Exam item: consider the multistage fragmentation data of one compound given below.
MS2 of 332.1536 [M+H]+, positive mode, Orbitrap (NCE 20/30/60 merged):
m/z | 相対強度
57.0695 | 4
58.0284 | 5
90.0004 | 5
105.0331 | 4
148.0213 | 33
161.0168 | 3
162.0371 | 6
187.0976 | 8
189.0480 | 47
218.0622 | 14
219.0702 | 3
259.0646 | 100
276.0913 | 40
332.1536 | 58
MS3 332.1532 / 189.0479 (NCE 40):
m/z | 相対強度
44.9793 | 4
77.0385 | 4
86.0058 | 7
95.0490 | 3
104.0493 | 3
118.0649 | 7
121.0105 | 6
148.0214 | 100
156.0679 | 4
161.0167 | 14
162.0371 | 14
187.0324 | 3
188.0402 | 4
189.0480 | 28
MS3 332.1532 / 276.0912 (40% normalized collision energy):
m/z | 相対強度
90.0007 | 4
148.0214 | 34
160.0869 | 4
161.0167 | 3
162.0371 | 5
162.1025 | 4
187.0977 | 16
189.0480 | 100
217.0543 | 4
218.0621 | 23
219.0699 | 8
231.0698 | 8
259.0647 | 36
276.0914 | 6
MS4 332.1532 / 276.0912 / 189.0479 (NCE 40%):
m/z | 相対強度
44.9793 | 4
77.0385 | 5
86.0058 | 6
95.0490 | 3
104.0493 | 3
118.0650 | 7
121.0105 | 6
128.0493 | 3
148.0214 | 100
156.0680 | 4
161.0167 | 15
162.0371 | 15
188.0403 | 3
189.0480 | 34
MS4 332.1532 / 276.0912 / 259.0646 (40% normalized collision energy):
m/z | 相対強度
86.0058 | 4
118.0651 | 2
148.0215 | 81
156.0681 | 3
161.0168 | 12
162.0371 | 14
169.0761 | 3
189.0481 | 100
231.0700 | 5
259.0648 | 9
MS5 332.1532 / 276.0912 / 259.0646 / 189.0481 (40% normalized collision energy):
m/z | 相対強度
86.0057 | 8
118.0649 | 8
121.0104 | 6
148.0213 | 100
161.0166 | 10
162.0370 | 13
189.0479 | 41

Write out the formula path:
C16H22N5OS+, minus C4H8 gives C12H14N5OS+, minus H3N gives C12H11N4OS+
Q: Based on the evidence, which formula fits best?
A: C16H21N5OS
Q: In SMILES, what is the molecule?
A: CC(C)(C)NC(=O)CSc1nnc2n1CCN2c1ccccc1
